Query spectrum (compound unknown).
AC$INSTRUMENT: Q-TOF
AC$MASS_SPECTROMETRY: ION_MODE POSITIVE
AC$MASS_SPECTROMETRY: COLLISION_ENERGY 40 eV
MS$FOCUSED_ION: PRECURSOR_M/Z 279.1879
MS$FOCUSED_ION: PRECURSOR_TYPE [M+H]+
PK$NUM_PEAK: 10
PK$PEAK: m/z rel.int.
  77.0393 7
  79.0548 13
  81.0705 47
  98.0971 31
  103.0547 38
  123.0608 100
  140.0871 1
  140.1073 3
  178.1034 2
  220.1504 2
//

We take [M+H]+, so the intact neutral weighs 279.1879 - 1.0073 = 278.1806 Da.
Mass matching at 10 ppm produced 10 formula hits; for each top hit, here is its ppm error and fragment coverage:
C18H27Cl +1.8 ppm, 43%
C16H26N2S -3.8 ppm, 55%
C16H23FN2O +4.2 ppm, 100%
C19H22N2 +8.4 ppm, 55%
Annotation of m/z 123.0608 as C8H8F+ requires C16H23FN2O; C19H22N2 cannot supply it.
We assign C16H23FN2O, which fits the MS/MS peaks best (+4.2 ppm; RDBE = 6).
MS2 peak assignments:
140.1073 C8H14NO+, loss of C8H10FN
123.0608 C8H8F+, loss of C8H16N2O
103.0547 C8H7+, loss of C8H17FN2O
98.0971 C6H12N+, loss of C10H12FNO
81.0705 C6H9+, loss of C10H15FN2O
Cleaved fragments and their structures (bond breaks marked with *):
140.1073 *C1CCC(NC(C)=O)CC1
123.0608 *CCc1ccc(F)cc1
103.0547 *CCc1ccc(*)cc1
81.0705 *C1CCC(*)CC1
Answer: C16H23FN2O, c1cc(F)ccc1CCNC1CCC(NC(C)=O)CC1
